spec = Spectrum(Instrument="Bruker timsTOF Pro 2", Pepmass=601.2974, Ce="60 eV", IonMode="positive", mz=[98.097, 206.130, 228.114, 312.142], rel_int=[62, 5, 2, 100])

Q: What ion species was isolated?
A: [2M+Na]+
Q: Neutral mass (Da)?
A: 289.1539
Q: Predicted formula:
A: C14H19N5O2
Q: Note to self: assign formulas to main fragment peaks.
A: 312.142 C14H19N5NaO2+; 206.130 C11H16N3O+; 98.097 C6H12N+
Q: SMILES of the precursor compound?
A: Cc1nc(C2CCCCCN2C(=O)Cc2ccn[nH]2)no1
